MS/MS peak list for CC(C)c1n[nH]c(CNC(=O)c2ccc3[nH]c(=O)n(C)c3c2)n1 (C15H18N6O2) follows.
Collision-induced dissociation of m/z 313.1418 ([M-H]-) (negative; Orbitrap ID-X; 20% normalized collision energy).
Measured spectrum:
[147.057, 4](C8H7N2O-)  [172.052, 4](C9H6N3O-)  [190.063, 35](C9H8N3O2-)  [313.143, 100](C15H17N6O2-).
